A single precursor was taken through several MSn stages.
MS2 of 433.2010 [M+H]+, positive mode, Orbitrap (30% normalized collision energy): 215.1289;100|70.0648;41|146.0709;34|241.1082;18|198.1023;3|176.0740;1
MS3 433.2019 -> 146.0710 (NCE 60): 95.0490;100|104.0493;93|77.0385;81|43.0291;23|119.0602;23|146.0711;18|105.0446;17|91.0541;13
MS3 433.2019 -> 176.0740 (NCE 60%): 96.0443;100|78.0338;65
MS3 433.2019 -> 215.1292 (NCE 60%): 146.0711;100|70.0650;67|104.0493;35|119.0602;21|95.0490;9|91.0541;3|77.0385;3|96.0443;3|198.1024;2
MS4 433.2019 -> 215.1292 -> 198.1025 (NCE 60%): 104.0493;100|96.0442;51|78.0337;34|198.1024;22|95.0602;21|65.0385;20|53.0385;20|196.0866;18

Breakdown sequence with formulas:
C20H29N6O3S+ -(C12H21N3O3S)-> C8H8N3+
C20H29N6O3S+ -(C13H15N5O)-> C7H14NO2S+
C20H29N6O3S+ -(C8H14N2O3S)-> C12H15N4+ -(H3N)-> C12H12N3+
formula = C20H28N6O3S
smiles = CCS(=O)(=O)N1CCC(NC(=O)N2CCCC2c2nc(-c3ccccc3)n[nH]2)CC1
